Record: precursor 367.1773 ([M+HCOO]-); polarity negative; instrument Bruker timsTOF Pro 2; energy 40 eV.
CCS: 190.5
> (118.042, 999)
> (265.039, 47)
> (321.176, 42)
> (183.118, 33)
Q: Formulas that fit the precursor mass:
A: C19H22N4O (-0.8 ppm), C13H24F2N4O3 (-7.9 ppm), C11H23FN6O4 (+8.1 ppm); 23 CHNOPSFCl formulas within 10 ppm
Q: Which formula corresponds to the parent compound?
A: C19H22N4O
Q: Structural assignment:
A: N#Cc1ccnc(NCc2ccccc2CN2CCC(O)CC2)c1
Q: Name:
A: 2-[({2-[(4-hydroxypiperidin-1-yl)methyl]phenyl}methyl)amino]pyridine-4-carbonitrile
